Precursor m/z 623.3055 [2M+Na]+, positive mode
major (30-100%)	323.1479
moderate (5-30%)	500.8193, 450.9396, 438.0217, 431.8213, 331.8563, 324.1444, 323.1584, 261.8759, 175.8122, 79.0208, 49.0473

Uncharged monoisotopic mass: 300.1586. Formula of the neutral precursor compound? C16H20N4O2. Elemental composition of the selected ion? C32H40N8NaO4+. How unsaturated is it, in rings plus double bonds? 9. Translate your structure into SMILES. COCCn1cc(NC(=O)N2CCc3ccccc3C2)cn1. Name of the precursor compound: N-[1-(2-methoxyethyl)-1H-pyrazol-4-yl]-1,2,3,4-tetrahydroisoquinoline-2-carboxamide. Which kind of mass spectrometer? Bruker timsTOF Pro 2. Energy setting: 60 eV. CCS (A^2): 234.1.
